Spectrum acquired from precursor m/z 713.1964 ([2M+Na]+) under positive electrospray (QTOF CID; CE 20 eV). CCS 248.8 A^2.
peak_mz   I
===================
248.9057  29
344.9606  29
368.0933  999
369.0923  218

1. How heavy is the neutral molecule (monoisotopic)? 345.1035
2. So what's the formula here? C18H19NO4S
3. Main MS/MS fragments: 368.0933 C18H19NNaO4S+
4. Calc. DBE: 10
